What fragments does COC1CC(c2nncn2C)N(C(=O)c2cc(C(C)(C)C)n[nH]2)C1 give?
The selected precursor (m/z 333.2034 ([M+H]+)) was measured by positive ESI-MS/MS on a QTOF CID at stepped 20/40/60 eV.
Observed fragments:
100.076:3[C5H10NO+] 108.069:3[C6H8N2+] 136.064:5 151.088:100[C8H11N2O+] 234.136:4 250.156:29[C13H20N3O2+] 333.205:44[C16H25N6O2+]
CCS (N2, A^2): 186.9
